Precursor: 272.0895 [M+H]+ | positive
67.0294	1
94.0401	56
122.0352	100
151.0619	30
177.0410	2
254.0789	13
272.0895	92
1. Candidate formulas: C8H18NO7P (+0.5 ppm), C11H9N7O2 (+1.7 ppm), C15H13NO4 (-8.2 ppm), C12H18NO2PS (+9.7 ppm); 30 CHNOPSFCl formulas within 10 ppm
2. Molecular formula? C11H9N7O2
3. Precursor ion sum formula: C11H10N7O2+
4. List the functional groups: amide, furan
5. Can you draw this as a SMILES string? Nc1nccnc1C(=O)Nc1nnc(-c2ccco2)[nH]1
6. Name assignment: 3-amino-N-[5-(furan-2-yl)-4H-1,2,4-triazol-3-yl]pyrazine-2-carboxamide
7. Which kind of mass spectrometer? Bruker timsTOF Pro 2
8. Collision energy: 20 eV
9. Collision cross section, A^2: 157.7
